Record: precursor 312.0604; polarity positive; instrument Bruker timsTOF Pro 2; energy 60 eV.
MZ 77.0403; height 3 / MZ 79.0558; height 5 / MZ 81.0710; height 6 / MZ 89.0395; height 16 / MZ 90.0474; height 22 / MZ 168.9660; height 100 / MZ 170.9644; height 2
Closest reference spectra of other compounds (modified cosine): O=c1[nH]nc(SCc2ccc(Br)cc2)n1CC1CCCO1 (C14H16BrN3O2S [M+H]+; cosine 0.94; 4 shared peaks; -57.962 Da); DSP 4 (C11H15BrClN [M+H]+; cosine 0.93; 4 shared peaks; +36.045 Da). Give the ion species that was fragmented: [M+H]+. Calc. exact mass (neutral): 311.0521. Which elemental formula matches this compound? C14H18BrNO2. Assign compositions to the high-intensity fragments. 168.9660 C7H6Br+, 90.0474 C7H6+, 89.0395 C7H5+, 81.0710 C6H9+, 79.0558 C6H7+. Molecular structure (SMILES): O=C(Cc1ccccc1Br)NCCC1CCCO1. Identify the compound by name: 2-(2-bromophenyl)-N-[2-(oxolan-2-yl)ethyl]acetamide.
